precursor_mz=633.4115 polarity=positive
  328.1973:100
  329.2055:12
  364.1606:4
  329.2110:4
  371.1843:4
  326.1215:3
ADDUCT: [2M+Na]+
NEUTRAL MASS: 305.2103
FORMULA: C17H27N3O2
INSTRUMENT: Bruker timsTOF Pro 2
COLLISION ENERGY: 20 eV
CCS: 245.0
